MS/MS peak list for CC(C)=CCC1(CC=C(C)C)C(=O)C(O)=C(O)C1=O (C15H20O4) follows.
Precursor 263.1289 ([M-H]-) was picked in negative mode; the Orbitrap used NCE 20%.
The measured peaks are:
strong (>30%): 263.1276 194.0573
medium (5-30%): 193.0496 181.0497 125.9951
weak (<5%): 165.0549
